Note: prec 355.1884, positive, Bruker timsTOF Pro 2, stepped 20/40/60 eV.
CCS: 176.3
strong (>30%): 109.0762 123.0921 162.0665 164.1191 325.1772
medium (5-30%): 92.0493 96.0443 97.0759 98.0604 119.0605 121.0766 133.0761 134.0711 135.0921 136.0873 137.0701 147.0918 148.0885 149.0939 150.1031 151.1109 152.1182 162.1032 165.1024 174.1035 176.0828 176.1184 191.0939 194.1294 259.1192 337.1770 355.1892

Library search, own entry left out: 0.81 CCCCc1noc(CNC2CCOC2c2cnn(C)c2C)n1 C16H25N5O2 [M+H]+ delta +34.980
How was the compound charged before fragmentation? [M+H]+
What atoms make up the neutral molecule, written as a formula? C18H22N6O2
Annotated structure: Cc1ccnc(-c2noc(CNC3CCOC3c3cnn(C)c3C)n2)c1
